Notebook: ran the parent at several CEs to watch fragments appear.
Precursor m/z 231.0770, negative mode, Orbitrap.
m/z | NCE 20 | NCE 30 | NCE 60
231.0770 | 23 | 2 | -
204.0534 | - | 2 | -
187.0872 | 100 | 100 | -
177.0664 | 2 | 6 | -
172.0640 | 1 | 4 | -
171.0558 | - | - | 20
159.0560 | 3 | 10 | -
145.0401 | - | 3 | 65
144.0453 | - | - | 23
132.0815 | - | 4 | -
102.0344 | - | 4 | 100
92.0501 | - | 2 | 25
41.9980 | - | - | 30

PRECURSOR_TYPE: [M-H]-. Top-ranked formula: C12H12N2O3. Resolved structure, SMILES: Cn1c(CCC(=O)O)nc2ccccc2c1=O.
